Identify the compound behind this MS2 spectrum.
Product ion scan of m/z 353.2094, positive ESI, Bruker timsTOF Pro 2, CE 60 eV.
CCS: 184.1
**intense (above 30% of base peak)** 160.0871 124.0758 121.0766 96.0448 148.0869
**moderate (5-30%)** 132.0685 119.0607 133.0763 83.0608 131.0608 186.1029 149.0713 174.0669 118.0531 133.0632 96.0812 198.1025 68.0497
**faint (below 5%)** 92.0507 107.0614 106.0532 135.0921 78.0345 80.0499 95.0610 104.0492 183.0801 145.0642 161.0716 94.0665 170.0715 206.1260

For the [M+H]+ case the neutral comes to 353.2094 - 1.0073 = 352.2021 Da.
There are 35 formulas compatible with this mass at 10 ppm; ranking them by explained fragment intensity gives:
C16H25FN6O2 -0.5 ppm, 98%
C17H29N4O2P -2.0 ppm, 98%
C19H24N6O +2.7 ppm, 98%
Parsimony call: C19H24N6O (+2.7 ppm, RDBE 11) beats C16H25FN6O2, which covers the fragments equally but needs more heteroatom kinds.
Fragment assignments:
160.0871 C9H10N3+, loss of C10H15N3O
148.0869 C8H10N3+, loss of C11H15N3O
132.0685 C8H8N2+, loss of C11H17N4O
124.0758 C7H10NO+, loss of C12H15N5
121.0766 C7H9N2+, loss of C12H16N4O
119.0607 C7H7N2+, loss of C12H18N4O
96.0448 C5H6NO+, loss of C14H19N5
Pieces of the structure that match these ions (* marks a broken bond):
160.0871 *CNc1nc2ccccc2n1C
148.0869 *Nc1nc2ccccc2n1C
132.0685 *c1nc2ccccc2n1C
124.0758 *CC1CC(=O)N(CC)C1*
This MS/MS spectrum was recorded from CCN1C(=O)CC(CNc2nc3ccccc3n2C)C1c1nccn1C, which has the formula C19H24N6O.
